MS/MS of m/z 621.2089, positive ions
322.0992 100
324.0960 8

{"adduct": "[2M+Na]+", "formula": "C16H17N3OS", "fragments": "322.0992 C16H17N3NaOS+", "instrument": "Bruker timsTOF Pro 2", "collision_energy": "40 eV", "ccs": "231.6"}
